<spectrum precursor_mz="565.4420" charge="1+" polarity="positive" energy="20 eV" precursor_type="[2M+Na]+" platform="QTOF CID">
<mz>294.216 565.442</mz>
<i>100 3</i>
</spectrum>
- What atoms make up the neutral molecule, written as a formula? C14H29N3O2
- Fragment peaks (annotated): 294.216 C14H29N3NaO2+
